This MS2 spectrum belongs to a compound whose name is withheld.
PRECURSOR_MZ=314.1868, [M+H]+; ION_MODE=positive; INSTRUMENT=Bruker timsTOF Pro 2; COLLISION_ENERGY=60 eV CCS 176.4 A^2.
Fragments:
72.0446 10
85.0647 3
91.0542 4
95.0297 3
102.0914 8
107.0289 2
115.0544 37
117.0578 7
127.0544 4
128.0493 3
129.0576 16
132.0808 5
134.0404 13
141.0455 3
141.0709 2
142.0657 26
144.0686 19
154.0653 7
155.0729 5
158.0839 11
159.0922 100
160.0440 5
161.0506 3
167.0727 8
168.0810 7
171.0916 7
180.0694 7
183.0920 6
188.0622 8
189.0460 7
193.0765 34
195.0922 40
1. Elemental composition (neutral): C18H23N3O2
2. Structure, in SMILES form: Cc1ccc2cccc(NC(=O)CCNC(=O)C(C)(C)C)c2n1
